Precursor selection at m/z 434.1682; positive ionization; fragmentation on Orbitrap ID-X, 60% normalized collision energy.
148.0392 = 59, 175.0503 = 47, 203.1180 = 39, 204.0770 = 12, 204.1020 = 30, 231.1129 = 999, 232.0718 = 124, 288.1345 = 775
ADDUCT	[M+H]+
FORMULA	C22H22F3N3O3
PRECURSOR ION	C22H23F3N3O3+
RDBE	12
SMILES	Cn1c2c(c(=O)n(C)c1=O)C(c1ccc(C(F)(F)F)cc1)C1=C(CC(C)(C)CC1=O)N2
